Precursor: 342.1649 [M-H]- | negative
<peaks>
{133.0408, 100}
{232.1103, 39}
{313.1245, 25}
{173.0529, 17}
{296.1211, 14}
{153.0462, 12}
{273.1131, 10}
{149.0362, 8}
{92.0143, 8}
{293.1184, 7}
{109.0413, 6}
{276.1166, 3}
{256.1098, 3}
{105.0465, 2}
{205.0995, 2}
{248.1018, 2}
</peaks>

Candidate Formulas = C13H24F3N3O4 (+0.8 ppm), C16H23F6N (-3.8 ppm), C16H23F2N3O3 (+4.2 ppm), C24H22FN (-4.2 ppm), C13H28Cl2FN5 (+4.7 ppm); 43 CHNOPSFCl formulas within 10 ppm
Formula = C16H23F2N3O3
Smiles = FC(F)COc1cccc(NC(=O)CC2CCN(OCC)CC2)n1
Instrument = Bruker timsTOF Pro 2
Collision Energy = 40 eV
Ccs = 188.7
